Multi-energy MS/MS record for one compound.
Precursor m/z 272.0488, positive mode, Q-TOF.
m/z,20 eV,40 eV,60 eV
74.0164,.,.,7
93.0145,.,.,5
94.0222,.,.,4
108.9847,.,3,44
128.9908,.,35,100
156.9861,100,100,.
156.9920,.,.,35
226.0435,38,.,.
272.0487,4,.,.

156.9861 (C7H3ClFO+) rules the low-energy spectrum, and 128.9908 (C6H3ClF+) rules the high-energy one.
Adduct	[M+H]+
Formula	C12H11ClFNO3
Smiles	O=C(O)C1CCCN1C(=O)c1cccc(F)c1Cl
